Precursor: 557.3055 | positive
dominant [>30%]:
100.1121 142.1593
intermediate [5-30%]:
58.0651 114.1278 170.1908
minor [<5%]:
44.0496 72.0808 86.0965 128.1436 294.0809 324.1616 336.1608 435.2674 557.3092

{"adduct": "[M+H]+", "neutral_mass": "556.2971", "formula": "C31H44N2O5S", "rdbe": "11", "class": "Organooxygen compounds / Carbonyl compounds", "groups": "ketone; tertiary amine; aniline nitrogen; sulfonamide; benzene ring; furan", "name": "Dronedarone", "smiles": "CCCCc1oc2ccc(NS(C)(=O)=O)cc2c1C(=O)c1ccc(OCCCN(CCCC)CCCC)cc1", "instrument": "Orbitrap ID-X", "collision_energy": "NCE 45%"}
